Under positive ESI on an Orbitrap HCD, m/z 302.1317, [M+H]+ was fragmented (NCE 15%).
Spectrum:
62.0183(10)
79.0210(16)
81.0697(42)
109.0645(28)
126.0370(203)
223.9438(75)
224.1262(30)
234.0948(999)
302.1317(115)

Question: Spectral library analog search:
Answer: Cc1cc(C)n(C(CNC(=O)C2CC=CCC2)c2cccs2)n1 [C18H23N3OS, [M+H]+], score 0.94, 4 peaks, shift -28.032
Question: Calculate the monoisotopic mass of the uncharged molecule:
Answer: 301.1249
Question: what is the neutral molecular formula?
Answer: C16H19N3OS
Question: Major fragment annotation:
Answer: 234.0948 C13H16NOS+, 126.0370 C6H8NS+, 81.0697 C6H9+
Question: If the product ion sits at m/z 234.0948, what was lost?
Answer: C3H4N2
Question: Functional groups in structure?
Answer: amide, thiophene, pyrazole
Question: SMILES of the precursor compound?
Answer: O=C(NCC(c1ccsc1)n1cccn1)C1CC=CCC1
